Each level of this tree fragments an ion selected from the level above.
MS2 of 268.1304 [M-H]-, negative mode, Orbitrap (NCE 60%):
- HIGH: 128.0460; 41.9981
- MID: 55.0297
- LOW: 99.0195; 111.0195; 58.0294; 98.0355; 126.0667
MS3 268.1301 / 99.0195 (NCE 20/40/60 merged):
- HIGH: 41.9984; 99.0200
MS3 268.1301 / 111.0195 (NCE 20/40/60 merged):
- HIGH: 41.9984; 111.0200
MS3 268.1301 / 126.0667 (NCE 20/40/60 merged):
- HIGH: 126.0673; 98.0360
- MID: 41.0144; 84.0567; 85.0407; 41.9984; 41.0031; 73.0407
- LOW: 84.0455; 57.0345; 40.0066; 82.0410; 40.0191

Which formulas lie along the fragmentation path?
C12H18N3O4-, minus C9H15NO2 gives C3H3N2O2-
C12H18N3O4-, minus C8H15NO2 gives C4H3N2O2-
C12H18N3O4-, minus C7H10O3 gives C5H8N3O-
- Which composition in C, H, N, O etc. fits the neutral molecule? C12H19N3O4
- Molecular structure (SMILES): O=C(CC1(O)CCCCC1)NCCc1nc(=O)o[nH]1
